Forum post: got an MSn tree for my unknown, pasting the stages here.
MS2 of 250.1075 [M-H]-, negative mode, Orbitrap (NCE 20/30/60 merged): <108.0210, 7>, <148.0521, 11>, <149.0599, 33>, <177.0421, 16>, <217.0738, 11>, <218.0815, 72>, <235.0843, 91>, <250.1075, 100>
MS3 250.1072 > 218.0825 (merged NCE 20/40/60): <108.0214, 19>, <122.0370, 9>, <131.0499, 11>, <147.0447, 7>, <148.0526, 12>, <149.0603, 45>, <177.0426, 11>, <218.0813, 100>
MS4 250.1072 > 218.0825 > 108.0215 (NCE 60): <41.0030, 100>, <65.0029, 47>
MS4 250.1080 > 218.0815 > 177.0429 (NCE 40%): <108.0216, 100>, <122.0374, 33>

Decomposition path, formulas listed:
C13H16NO4- -(CH4O)-> C12H12NO3- -(C3H5)-> C9H7NO3-
- Elemental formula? C13H17NO4
- Tentative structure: C=CCc1cc(OC)c(O)c(C(=O)NCCO)c1
- Name: Alibendol
